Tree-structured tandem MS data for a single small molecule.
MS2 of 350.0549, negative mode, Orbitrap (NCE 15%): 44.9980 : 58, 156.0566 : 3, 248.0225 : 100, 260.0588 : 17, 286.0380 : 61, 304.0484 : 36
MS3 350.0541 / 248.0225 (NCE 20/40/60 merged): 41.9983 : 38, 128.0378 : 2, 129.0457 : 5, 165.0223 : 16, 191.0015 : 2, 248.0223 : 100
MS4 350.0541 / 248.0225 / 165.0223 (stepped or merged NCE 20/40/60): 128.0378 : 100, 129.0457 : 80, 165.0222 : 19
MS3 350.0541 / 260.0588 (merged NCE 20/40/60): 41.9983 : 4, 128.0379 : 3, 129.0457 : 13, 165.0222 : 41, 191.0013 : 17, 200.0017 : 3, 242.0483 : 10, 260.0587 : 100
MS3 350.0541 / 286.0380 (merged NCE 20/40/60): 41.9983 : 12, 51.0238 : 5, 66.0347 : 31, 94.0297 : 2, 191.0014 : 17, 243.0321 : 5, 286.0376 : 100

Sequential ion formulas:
C15H13ClN3O5-, minus C4H6O3 gives C11H7ClN3O2-, minus C3HNO2 gives C8H6ClN2-
C15H13ClN3O5-, minus C2H2O4 gives C13H11ClN3O-
C15H13ClN3O5-, minus CH4O3 gives C14H9ClN3O2-
Which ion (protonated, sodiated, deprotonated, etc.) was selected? [M+HCOO]-
Q: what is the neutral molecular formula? C14H12ClN3O3
What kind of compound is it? Imidazolidines
Structure, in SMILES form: Cc1c(N2C(=O)C3C(O)CCN3C2=O)ccc(C#N)c1Cl
